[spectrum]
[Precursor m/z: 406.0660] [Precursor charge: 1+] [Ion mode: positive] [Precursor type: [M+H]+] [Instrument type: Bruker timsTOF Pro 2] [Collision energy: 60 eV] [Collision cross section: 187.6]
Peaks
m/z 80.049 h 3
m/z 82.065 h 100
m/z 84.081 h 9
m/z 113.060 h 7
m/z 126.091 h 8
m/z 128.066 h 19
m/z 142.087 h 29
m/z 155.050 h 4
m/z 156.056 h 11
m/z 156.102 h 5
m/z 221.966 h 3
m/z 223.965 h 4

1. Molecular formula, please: C19H20BrNO4
2. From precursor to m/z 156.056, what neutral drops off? C8H13BrNO3
3. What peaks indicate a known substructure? 84.081 = tetrahydropyridinium (piperidine type)
4. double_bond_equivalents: 10
5. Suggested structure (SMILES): COC(=O)C1CCN(C(=O)COc2ccc3ccccc3c2Br)CC1
6. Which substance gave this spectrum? methyl 1-{2-[(1-bromonaphthalen-2-yl)oxy]acetyl}piperidine-4-carboxylate
